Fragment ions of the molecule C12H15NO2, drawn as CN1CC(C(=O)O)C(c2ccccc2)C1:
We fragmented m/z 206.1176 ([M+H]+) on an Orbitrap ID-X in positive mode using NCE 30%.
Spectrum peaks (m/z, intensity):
44.0493	51	C2H6N+
60.0441	2	C2H6NO+
72.0441	2	C3H6NO+
117.0696	17	C9H9+
129.0695	25	C10H9+
131.0853	4	C10H11+
134.0962	2	C9H12N+
145.0645	100	C10H9O+
158.0962	3	C11H12N+
160.1118	10	C11H14N+
170.0962	5	C12H12N+
186.0911	2
188.1068	67	C12H14NO+
206.1174	55	C12H16NO2+
